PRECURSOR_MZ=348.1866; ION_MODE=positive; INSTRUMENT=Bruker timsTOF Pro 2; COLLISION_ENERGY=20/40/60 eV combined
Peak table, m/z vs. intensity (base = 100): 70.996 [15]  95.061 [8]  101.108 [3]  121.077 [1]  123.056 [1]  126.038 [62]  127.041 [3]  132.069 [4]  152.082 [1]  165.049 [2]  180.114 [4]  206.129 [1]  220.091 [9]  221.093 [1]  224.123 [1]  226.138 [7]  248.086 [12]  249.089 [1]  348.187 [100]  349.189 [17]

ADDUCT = [M+H]+
PRECURSOR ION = C17H26N5OS+
FORMULA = C17H25N5OS
NAME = 1-{4-[(2-ethyl-1,3-thiazol-4-yl)methyl]-1,4-diazepan-1-yl}-2-(4-methyl-1H-pyrazol-1-yl)ethan-1-one
SMILES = CCc1nc(CN2CCCN(C(=O)Cn3cc(C)cn3)CC2)cs1
